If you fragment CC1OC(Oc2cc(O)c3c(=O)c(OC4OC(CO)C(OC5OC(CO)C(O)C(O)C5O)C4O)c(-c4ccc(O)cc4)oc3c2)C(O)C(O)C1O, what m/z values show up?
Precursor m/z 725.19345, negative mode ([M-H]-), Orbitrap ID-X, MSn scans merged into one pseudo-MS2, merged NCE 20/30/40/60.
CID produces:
Big peaks [>30%]:
285.03899 [C15H9O6-]
Mid-size peaks [5-30%]:
229.04971,255.02865 [C14H7O5-],431.09652 [C21H19O10-],283.02352 [C15H7O6-],185.06045,93.03460 [C6H5O-],187.03975
Small peaks [<5%]:
159.04517,143.05026,227.03415,117.03463,257.04445 [C14H9O5-],169.06571,213.05509,41.00316 [C2HO-]
